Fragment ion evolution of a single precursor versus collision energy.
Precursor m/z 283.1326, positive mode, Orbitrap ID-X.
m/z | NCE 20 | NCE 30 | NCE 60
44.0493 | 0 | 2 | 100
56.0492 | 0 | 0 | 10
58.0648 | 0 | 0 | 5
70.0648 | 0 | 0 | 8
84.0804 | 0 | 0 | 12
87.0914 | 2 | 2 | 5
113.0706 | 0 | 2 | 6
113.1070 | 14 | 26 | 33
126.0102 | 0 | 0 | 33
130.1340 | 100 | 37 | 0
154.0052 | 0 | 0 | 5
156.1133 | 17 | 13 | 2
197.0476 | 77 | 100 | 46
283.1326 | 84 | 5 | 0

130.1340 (C6H16N3+) dominates at low energy and 44.0493 (C2H6N+) at high energy.
Selected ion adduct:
[M+H]+
What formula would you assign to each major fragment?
197.0476 C9H10ClN2O+, 156.1133 C7H14N3O+, 130.1340 C6H16N3+, 126.0102 C6H5ClN+, 113.1070 C6H13N2+, 84.0804 C5H10N+, 44.0493 C2H6N+
MolecularFormula:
C13H19ClN4O
Structural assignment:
O=C(NCCN1CCNCC1)Nc1ccc(Cl)cc1
